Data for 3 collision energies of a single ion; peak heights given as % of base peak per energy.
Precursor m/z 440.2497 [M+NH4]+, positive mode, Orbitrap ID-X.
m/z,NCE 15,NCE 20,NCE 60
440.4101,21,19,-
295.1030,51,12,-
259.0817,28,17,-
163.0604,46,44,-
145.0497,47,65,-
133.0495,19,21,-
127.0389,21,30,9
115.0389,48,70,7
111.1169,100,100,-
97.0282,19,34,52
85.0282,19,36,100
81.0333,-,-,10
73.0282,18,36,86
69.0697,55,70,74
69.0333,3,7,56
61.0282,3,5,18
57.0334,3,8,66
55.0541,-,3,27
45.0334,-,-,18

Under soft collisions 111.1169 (C8H15+) leads; under hard collisions 85.0282 (C4H5O2+) leads.
What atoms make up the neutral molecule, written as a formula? C19H34O10
What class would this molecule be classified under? Fatty Acyls / Fatty acyl glycosides
Assign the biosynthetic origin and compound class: Fatty acids; Fatty acyl glycosides; Fatty acyl glycosides of mono- and disaccharides
Give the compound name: 1-Octen-3-yl primeveroside
Give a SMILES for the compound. C=CC(CCCCC)OC1OC(COC2OCC(O)C(O)C2O)C(O)C(O)C1O
